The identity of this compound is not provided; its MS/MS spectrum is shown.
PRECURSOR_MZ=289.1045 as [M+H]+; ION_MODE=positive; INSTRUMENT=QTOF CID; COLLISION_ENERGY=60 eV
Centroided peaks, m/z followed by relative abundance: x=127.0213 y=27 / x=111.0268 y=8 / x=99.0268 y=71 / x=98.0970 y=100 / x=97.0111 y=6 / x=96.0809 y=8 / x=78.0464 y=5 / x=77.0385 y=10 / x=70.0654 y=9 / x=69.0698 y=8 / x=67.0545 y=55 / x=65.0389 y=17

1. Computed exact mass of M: 288.0966
2. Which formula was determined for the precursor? C12H21N2O2S2+
3. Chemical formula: C12H20N2O2S2
4. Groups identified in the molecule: secondary amine; sulfonamide; piperidine; thiophene
5. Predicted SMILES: Cc1cc(S(=O)(=O)NCC2CCNCC2)sc1C
6. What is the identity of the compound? 4,5-dimethyl-N-[(piperidin-4-yl)methyl]thiophene-2-sulfonamide
